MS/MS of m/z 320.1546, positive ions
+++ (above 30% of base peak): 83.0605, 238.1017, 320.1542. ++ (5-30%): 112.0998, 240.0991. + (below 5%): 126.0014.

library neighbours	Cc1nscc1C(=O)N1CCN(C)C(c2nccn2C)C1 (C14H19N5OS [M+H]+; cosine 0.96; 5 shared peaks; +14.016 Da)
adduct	[M+H]+
candidate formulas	C10H24F2N3O4P (+0.2 ppm), C15H21N5OS (+2.0 ppm), C7H20ClF2N9O (+8.1 ppm); 31 CHNOPSFCl formulas within 10 ppm
formula	C15H21N5OS
fragments	238.1017 C11H16N3OS+; 112.0998 C6H12N2+; 83.0605 C4H7N2+
smiles	CCN1CCN(C(=O)c2csnc2C)CC1c1nccn1C
instrument	Bruker timsTOF Pro 2
collision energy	20 eV
ccs	170.5
